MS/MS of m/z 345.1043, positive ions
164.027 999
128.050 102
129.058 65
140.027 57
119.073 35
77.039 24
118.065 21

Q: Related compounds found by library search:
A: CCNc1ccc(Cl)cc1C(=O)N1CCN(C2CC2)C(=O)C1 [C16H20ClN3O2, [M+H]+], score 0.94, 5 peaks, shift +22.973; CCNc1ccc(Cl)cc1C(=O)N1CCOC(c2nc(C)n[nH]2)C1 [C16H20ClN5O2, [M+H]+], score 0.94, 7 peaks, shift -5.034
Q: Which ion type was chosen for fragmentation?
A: [M+H]+
Q: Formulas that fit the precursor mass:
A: C19H18FO3P (-2.1 ppm), C15H21ClN2O3S (+2.6 ppm), C11H14F2N8OS (-2.6 ppm), C18H17FN2O2S (-7.1 ppm), C12H16F4N2O5 (-7.3 ppm); 95 CHNOPSFCl formulas within 10 ppm
Q: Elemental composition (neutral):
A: C15H21ClN2O3S
Q: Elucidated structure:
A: C1CS(=O)(=O)C(C)CCN1C(=O)c1cc(Cl)ccc1NCC
Q: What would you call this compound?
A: 4-[5-chloro-2-(ethylamino)benzoyl]-7-methyl-1lambda6,4-thiazepane-1,1-dione
Q: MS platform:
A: Bruker timsTOF Pro 2
Q: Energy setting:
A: 60 eV
Q: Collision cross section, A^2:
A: 174.7
